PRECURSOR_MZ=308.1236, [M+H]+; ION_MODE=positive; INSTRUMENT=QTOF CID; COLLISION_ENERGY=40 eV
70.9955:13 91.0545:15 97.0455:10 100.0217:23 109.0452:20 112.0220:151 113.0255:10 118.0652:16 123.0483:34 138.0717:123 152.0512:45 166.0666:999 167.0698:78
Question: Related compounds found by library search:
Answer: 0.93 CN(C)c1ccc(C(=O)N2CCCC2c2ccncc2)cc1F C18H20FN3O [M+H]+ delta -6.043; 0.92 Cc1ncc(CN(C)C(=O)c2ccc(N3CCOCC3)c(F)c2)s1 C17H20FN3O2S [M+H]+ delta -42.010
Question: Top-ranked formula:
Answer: C15H18FN3OS
Question: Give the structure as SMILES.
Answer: c1(N(C)C)ccc(C(=O)N(C)Cc2cnc(C)s2)cc1F
